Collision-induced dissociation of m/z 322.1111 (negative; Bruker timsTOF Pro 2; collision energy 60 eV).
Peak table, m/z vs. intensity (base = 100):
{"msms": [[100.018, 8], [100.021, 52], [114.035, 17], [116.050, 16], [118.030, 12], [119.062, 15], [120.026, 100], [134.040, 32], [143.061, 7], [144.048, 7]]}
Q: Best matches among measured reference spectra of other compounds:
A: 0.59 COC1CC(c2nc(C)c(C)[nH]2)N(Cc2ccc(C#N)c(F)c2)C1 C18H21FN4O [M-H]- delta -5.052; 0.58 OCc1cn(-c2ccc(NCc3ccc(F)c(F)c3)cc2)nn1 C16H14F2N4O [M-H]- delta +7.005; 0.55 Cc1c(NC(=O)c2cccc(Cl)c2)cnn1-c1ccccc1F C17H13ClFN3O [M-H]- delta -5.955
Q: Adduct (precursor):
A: [M-H]-
Q: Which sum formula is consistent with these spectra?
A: C17H14FN5O
Q: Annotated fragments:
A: 134.040 C8H5FN-, 120.026 C7H3FN-, 114.035 C8H4N-
Q: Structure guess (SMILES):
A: N#Cc1ccc(F)cc1CNc1ccc(-n2cc(CO)nn2)cc1
Q: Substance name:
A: 4-fluoro-2-[({4-[4-(hydroxymethyl)-1H-1,2,3-triazol-1-yl]phenyl}amino)methyl]benzonitrile
